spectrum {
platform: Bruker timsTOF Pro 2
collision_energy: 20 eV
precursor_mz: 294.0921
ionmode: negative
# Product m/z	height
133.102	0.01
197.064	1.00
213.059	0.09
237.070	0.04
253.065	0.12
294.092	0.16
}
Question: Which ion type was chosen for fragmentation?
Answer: [M-H]-
Question: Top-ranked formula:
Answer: C13H17N3O3S
Question: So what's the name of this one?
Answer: 4-tert-butyl-N-(4-methyl-1,2,5-oxadiazol-3-yl)benzene-1-sulfonamide
Question: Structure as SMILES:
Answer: c1cc(S(=O)(=O)Nc2nonc2C)ccc1C(C)(C)C
